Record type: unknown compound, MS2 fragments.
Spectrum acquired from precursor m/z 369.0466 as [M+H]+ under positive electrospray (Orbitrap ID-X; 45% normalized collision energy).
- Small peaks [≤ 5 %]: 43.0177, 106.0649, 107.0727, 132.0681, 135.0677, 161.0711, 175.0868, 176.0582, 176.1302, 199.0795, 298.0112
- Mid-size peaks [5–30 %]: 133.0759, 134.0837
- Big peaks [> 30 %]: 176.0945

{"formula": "C16H14ClFN2O3S", "smiles": "CC(=O)N1Cc2ccc(NS(=O)(=O)c3cc(F)cc(Cl)c3)cc2C1"}
